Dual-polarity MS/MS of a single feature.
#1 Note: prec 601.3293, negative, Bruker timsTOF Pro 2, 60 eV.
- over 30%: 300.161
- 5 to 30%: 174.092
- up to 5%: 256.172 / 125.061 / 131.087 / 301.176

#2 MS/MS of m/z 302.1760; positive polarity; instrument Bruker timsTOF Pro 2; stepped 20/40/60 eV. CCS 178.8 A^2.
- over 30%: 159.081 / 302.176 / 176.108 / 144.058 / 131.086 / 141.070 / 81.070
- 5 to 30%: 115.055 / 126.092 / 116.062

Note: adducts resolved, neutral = 301.1683 from 601.3293 as [2M-H]-, 301.1687 from 302.1760 as [M+H]+.
{"formula": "C18H23NO3", "fragments": "from the [M+H]+ precursor, 176.108 C11H14NO+; 159.081 C11H11O+; 144.058 C10H8O+; 141.070 C11H9+; 131.086 C10H11+", "smiles": "N(C(=O)C1CC1c1ccccc1C)C1CCC(C(=O)O)CC1"}
